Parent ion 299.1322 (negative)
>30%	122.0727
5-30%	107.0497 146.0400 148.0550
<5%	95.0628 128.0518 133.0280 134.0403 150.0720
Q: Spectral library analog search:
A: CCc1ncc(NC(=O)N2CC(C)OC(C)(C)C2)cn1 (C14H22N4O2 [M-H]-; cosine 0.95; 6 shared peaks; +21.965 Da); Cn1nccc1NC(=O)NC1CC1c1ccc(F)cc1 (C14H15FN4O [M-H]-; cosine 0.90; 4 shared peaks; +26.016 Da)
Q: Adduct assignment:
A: [M-H]-
Q: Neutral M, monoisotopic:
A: 300.1386
Q: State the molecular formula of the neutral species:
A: C16H17FN4O
Q: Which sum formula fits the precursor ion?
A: C16H16FN4O-
Q: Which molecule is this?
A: N-(2-ethylpyrimidin-5-yl)-7-fluoro-1,2,3,4-tetrahydroisoquinoline-2-carboxamide
Q: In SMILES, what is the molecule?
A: CCc1ncc(NC(=O)N2CCc3ccc(F)cc3C2)cn1
Q: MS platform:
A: Bruker timsTOF Pro 2
Q: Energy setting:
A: 40 eV
Q: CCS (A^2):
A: 176.0
